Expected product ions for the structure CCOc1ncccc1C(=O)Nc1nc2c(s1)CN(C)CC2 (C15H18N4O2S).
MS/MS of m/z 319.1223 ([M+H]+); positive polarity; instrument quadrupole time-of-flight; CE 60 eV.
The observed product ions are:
S (> 30 %) | 94.029 [C5H4NO+], 122.024 [C6H4NO2+]
M (5–30 %) | 124.040 [C6H6NO2+], 150.055 [C8H8NO2+]
W (≤ 5 %) | 78.034 [C5H4N+], 80.050 [C5H6N+], 104.050 [C7H6N+], 106.029 [C6H4NO+], 148.039 [C8H6NO2+]
